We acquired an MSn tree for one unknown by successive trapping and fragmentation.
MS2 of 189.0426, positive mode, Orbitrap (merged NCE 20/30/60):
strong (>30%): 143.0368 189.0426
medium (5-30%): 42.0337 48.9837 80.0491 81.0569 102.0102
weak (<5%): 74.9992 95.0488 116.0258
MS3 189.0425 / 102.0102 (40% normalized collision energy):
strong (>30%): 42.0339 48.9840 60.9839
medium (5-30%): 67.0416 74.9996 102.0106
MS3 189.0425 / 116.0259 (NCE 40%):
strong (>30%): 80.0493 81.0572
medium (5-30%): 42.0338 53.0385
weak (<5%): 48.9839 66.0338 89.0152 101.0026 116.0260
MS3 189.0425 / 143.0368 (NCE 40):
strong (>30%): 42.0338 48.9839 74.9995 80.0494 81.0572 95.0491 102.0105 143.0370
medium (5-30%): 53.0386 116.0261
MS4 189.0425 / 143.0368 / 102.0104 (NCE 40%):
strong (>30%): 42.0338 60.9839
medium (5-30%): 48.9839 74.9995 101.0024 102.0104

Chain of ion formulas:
C7H10ClN2O2+, minus CH2O2 gives C6H8ClN2+, minus C2H3N gives C4H5ClN+
- Fragmented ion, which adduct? [M+H]+
- Which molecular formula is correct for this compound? C7H9ClN2O2
- What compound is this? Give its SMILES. C(C(=O)O)n1nc(C)c(Cl)c1C
